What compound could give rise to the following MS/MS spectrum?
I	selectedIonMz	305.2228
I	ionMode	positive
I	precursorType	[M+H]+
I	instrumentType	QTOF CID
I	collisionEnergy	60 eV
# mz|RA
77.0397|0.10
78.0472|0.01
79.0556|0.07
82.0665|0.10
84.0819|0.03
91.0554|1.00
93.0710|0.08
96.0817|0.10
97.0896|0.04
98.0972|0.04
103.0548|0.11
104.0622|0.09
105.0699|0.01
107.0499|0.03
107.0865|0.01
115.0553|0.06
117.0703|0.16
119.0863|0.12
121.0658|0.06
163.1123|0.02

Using [M+H]+, the arithmetic 305.2228 - 1.0073 gives 304.2155 Da for M.
At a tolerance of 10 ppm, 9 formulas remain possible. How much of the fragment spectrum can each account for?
C11H28N8S -0.8 ppm, 22%
C18H28N2O2 +1.5 ppm, 100%
C15H29FN2O3 -2.3 ppm, 22%
C11H25FN8O +6.5 ppm, 31%
C16H27F3N2 +9.5 ppm, 22%
Top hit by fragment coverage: C18H28N2O2 [+1.5 ppm, RDBE 6]
Top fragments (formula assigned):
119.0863 C9H11+, loss of C9H18N2O2
117.0703 C9H9+, loss of C9H20N2O2
103.0548 C8H7+, loss of C10H22N2O2
96.0817 C6H10N+, loss of C12H19NO2
91.0554 C7H7+, loss of C11H22N2O2; benzyl/tropylium
82.0665 C5H8N+, loss of C13H21NO2
77.0397 C6H5+, loss of C12H24N2O2; phenyl
The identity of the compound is CC(Oc1cccc(C(C)C)c1)C(=O)N1CCC(N)CC1C, formula C18H28N2O2.
